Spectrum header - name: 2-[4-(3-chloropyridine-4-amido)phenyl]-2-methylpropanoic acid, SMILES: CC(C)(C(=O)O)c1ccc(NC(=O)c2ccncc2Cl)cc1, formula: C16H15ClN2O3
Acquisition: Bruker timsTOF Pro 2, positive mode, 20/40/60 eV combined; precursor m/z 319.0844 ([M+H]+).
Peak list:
**tall [above 30% of base peak]** 113.003 139.990 [C6H3ClNO+] 233.048 [C12H10ClN2O+] 273.079 [C15H14ClN2O+] 319.085 [C16H16ClN2O3+]
**medium [5-30%]** 78.034 [C5H4N+] 84.984 107.050 111.995 [C5H3ClN+] 114.011 [C5H5ClN+] 134.097 [C9H12N+] 135.081 [C9H11O+]
**short [below 5%]** 77.039 [C6H5+] 95.050 130.006 215.037 [C12H8ClN2+]
CCS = 170.2
